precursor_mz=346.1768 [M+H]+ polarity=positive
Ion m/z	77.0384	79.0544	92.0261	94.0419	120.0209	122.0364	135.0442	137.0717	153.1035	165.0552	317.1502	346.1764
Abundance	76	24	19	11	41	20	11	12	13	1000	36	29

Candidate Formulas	C18H23N3O4 (+1.9 ppm), C10H27N5O6S (+3.8 ppm), C13H29FNO6P (-6.2 ppm), C11H20FN9O3 (+6.4 ppm); 47 CHNOPSFCl formulas within 10 ppm
Formula	C18H23N3O4
Fragments	317.1502 C17H21N2O4+, 165.0552 C9H9O3+, 77.0384 C6H5+
Smiles	COc1cc(CNCC2CCOC2c2ccnn2C)cc2c1OCO2
Instrument	Bruker timsTOF Pro 2
Collision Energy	stepped 20/40/60 eV
Ccs	182.8
